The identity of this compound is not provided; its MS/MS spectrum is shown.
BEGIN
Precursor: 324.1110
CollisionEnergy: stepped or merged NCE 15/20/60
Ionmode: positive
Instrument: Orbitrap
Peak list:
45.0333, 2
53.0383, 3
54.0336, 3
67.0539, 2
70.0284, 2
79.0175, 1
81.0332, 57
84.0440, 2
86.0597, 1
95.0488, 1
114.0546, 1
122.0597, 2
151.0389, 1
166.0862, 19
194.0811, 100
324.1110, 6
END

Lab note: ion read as [M+H]+, so M = 324.1110 - 1.0073 = 323.1037 Da.
Accurate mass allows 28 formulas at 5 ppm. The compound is C15H18ClN3O3 (+0.2 ppm, 8 rings plus double bonds).
Which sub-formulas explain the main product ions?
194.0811 C10H12NO3+, loss of C5H7ClN2
166.0862 C9H12NO2+, loss of C6H7ClN2O
81.0332 C5H5O+, loss of C10H14ClN3O2
53.0383 C4H5+, loss of C11H14ClN3O3
All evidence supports C15H18ClN3O3 with the connectivity Clc1c(C)nn(Cc2ccc(C(=O)N3CCOCC3)o2)c1C.
